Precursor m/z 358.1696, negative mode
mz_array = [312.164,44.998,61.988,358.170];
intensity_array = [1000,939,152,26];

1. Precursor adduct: [M+HCOO]-
2. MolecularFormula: C16H27NO3S
3. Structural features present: amide, sulfone
4. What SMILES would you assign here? C1CC(NC(=O)C2CCC3CCCCC3C2)CCS1(=O)=O
5. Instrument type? Orbitrap ID-X
6. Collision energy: NCE 20%
